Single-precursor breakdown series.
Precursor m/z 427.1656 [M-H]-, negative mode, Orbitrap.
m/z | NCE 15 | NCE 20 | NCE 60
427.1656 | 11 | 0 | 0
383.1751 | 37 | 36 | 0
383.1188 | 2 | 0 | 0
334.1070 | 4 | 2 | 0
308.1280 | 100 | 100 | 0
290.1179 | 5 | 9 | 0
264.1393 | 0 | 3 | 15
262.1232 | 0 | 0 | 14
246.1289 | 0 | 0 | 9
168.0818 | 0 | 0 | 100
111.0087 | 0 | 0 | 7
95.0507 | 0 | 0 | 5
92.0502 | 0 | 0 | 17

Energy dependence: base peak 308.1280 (C19H18NO3-) at low CE -> 168.0818 (C12H10N-) at high CE.
Q: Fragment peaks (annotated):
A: 383.1751 C25H23N2O2-, 308.1280 C19H18NO3-, 264.1393 C18H18NO-, 262.1232 C18H16NO-, 168.0818 C12H10N-, 92.0502 C6H6N-
Q: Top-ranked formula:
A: C26H24N2O4
Q: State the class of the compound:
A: Organic oxygen compounds > Organooxygen compounds > Carbonyl compounds
Q: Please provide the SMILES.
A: O=C(Nc1ccccc1)Nc1ccc(-c2ccc(C(=O)C3CCCC3C(=O)O)cc2)cc1
